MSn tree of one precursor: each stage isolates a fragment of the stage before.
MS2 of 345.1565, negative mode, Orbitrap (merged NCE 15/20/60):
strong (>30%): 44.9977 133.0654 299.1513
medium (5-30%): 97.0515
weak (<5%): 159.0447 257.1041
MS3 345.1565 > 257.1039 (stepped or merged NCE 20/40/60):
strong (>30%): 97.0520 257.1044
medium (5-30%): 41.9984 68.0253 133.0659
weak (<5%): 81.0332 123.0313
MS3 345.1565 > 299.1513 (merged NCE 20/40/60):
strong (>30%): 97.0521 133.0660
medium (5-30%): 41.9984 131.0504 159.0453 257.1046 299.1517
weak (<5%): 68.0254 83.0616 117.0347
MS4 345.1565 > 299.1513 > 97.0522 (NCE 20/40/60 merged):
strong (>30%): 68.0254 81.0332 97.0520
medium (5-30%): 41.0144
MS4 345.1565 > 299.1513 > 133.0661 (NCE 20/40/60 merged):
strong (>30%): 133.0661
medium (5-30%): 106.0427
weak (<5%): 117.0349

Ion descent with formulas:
C17H21N4O4- -(C4H8O2)-> C13H13N4O2-
C17H21N4O4- -(CH2O2)-> C16H19N4O2- -(C13H14O2)-> C3H5N4-
C17H21N4O4- -(CH2O2)-> C16H19N4O2- -(C7H10N4O)-> C9H9O-
{"adduct": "[M+HCOO]-", "formula": "C16H20N4O2", "smiles": "CC(C)n1cnnc1CNC(=O)C1CCOc2ccccc21"}
